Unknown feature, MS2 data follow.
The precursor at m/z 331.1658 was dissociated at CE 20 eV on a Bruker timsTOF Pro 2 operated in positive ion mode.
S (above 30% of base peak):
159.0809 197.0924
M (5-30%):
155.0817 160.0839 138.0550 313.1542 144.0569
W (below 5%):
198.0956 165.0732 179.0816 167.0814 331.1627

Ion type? [M+H]+. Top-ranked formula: C18H22N2O4. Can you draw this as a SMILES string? COc1cccc(C2CC(O)CN2C(=O)c2cc(C(C)C)on2)c1.
